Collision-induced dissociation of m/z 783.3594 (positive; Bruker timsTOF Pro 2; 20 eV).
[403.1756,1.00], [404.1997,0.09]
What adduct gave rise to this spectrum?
[2M+Na]+
Which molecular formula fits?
C21H24N4O3
